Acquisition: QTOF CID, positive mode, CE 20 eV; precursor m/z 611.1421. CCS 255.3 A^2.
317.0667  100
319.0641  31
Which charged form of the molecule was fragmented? [2M+Na]+. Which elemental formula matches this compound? C14H15ClN2O3.
